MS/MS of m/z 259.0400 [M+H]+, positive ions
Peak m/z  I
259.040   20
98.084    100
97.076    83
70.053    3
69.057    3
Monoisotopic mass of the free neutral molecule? 258.0327. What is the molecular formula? C11H12Cl2N2O. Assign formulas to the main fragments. 98.084 C5H10N2+, 97.076 C5H9N2+, 69.057 C4H7N+. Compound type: Benzene and substituted derivatives / Halobenzenes. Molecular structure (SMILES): CC(Oc1c(Cl)cccc1Cl)C1=NCCN1. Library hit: Lofexidine. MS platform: Orbitrap ID-X. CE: merged NCE 20/30/60.
